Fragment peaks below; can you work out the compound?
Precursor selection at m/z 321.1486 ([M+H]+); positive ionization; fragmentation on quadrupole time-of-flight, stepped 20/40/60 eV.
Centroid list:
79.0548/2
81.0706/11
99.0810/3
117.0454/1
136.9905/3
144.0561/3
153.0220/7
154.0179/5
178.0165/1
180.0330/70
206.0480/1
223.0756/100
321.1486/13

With [M+H]+ as the ion type, we get M = 321.1486 - 1.0073 = 320.1413.
Candidates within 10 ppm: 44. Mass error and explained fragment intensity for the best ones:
C14H20N6OS -1.9 ppm, 99%
C16H21ClN4O +2.9 ppm, 100%
C17H16N6O +8.6 ppm, 98%
NOTE: C16H21ClN4O and C14H20N6OS tie on coverage -> reporting C16H21ClN4O (+2.9 ppm, RDBE 8)
Explaining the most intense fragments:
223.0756 C10H12ClN4+, loss of C6H10O
180.0330 C8H7ClN3+, loss of C8H15NO
154.0179 C6H5ClN3+, loss of C10H17NO
153.0220 C7H6ClN2+, loss of C9H16N2O
81.0706 C6H9+, loss of C10H13ClN4O
Final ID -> CC(C)CCC(=O)N1CCN(c2ncc(C#N)cc2Cl)CC1 | C16H21ClN4O
